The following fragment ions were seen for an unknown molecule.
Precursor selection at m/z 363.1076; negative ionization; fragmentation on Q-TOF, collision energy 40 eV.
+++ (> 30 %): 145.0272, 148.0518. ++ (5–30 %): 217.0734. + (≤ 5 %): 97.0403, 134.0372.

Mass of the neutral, [M-H]- basis: 363.1076 + 1.0073 = 364.1149 Da
Formula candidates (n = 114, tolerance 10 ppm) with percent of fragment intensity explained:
C17H15F3N4O2 +0.5 ppm, 100%
C15H12N10O2 +1.1 ppm, 100%
C10H15F3N10S -1.4 ppm, 100%
C12H13FN10O3 -2.0 ppm, 100%
C15H20N6OS2 +2.4 ppm, 100%
Candidates C17H15F3N4O2 and C15H12N10O2 explain the spectrum equally; C17H15F3N4O2 is correct (+0.5 ppm, RDBE 11).
Given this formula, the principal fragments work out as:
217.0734 C10H9N4O2-, loss of C7H5F3
148.0518 C7H6N3O-, loss of C10H8F3NO
145.0272 C7H4F3-, loss of C10H10N4O2
Everything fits O=C1CN(c2ccc(NC(=O)c3ccccc3C(F)(F)F)cn2)CCN1, a C17H15F3N4O2 molecule.
